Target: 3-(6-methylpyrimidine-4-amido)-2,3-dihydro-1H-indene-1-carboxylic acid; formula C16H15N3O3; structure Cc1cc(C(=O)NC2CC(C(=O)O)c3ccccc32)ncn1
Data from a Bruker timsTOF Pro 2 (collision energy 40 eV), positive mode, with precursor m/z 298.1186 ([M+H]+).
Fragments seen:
83.0609:3 95.0612:62[C5H7N2+] 105.0703:2[C8H9+] 110.0721:41[C5H8N3+] 111.0562:7 115.0551:17[C9H7+] 117.0706:4[C9H9+] 130.0659:18[C9H8N+] 133.0654:18[C9H9O+] 138.0669:100[C6H8N3O+] 176.0712:10[C10H10NO2+]
